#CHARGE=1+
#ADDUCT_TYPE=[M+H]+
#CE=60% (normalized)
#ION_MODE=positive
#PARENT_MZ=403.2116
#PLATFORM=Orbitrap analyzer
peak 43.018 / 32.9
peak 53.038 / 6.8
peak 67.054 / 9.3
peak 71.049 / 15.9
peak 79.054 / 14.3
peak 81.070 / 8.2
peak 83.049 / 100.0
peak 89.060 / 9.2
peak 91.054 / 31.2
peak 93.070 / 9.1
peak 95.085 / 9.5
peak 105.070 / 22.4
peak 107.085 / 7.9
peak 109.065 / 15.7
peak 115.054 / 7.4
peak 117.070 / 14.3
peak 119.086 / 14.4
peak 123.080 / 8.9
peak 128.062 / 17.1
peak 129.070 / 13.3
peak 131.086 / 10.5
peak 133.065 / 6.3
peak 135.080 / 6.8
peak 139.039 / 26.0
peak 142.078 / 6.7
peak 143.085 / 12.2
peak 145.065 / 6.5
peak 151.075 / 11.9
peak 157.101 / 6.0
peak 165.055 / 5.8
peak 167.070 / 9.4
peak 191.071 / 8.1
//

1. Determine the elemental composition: C23H30O6
2. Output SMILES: COc1cc(C=CC=CC=CC(C)=CC2(C)OC(C)C(C)(O)C2O)oc(=O)c1C
3. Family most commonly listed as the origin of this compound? Trichocomaceae
